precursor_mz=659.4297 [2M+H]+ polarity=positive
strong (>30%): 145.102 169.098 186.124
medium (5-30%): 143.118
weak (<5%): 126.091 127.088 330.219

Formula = C19H27N3O2
Fragments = 186.124 C8H16N3O2+, 169.098 C8H13N2O2+, 145.102 C11H13+, 143.118 C7H15N2O+, 127.088 C6H11N2O+
Smiles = CC(=O)N1CCC(NC(=O)NC2CCCCc3ccccc32)CC1
Instrument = Bruker timsTOF Pro 2
Collision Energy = 40 eV
Ccs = 258.8
